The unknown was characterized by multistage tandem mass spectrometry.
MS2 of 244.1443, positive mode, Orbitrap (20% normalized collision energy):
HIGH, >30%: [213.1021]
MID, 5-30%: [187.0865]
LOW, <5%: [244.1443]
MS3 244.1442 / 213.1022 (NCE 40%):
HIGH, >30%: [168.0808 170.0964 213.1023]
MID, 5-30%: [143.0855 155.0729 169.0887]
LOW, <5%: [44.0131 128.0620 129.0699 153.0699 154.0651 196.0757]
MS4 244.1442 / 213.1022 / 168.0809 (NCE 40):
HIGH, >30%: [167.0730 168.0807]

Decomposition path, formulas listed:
C14H18N3O+, minus CH5N gives C13H13N2O+, minus CH3NO gives C12H10N+
Adduct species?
[M+H]+
Which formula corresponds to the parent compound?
C14H17N3O
Likely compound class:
Indoles and derivatives / Carbazoles
In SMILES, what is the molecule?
[nH]1c2c(c3cc(C(N)=O)ccc13)CC(NC)CC2
Substance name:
Frovatriptan
